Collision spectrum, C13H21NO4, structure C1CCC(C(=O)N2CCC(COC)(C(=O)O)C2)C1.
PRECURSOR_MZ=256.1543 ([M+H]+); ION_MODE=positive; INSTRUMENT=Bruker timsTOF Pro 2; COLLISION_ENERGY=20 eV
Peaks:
HIGH (above 30% of base peak): 160.097. MID (5-30%): 69.070 97.065 110.060 142.087 256.155. LOW (below 5%): 113.060.
CCS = 157.2
